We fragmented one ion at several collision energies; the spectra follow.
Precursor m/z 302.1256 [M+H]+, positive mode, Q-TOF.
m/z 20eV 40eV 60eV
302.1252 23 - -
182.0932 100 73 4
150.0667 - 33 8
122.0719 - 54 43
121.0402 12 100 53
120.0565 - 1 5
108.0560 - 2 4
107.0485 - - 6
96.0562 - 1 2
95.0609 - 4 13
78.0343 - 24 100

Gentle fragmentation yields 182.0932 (C8H12N3O2+) as the main ion, while stronger fragmentation makes 78.0343 (C5H4N+) the main ion.
Top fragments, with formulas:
182.0932 C8H12N3O2+; 150.0667 C7H8N3O+; 122.0719 C6H8N3+; 121.0402 C6H5N2O+; 95.0609 C5H7N2+; 78.0343 C5H4N+
Top-ranked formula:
C14H15N5O3
Any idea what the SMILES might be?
n1ccccc1NC(=O)c1nnc2n1CC(C(=O)OC)CC2
Give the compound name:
methyl 3-[(pyridin-2-yl)carbamoyl]-5H,6H,7H,8H-[1,2,4]triazolo[4,3-a]pyridine-6-carboxylate
